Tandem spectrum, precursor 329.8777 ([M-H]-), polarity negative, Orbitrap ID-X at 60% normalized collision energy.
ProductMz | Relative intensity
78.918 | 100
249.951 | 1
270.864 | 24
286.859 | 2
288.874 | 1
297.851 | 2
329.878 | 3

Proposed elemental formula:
C10H7Br2NO2
Fragment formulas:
270.864 C8H3Br2N-; 78.918 Br-
Calculate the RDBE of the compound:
7
Can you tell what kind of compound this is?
Indoles and derivatives
Structure, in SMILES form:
COC(=O)c1c[nH]c2cc(Br)c(Br)cc12
